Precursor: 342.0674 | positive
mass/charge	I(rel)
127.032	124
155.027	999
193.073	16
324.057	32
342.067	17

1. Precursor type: [M+H]+
2. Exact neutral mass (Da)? 341.0601
3. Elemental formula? C14H16ClN3O3S
4. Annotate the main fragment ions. 324.057 C14H15ClN3O2S+; 155.027 C6H7N2OS+; 127.032 C5H7N2S+
5. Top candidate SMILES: COc1cc(OC)c(NC(=O)CSc2nccn2C)cc1Cl
6. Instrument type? Orbitrap ID-X
7. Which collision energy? NCE 30%
